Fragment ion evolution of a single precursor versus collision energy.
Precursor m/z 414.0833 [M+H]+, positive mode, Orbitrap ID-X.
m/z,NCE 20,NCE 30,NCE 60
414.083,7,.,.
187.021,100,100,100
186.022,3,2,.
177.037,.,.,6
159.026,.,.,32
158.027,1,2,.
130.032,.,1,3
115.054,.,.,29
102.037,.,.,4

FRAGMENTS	187.021 C11H7OS+, 159.026 C10H7S+
FORMULA	C21H19NO4S2
SMILES	COc1ccc(S(=O)(=O)C2CN(C(=O)c3ccc(-c4cccs4)cc3)C2)cc1
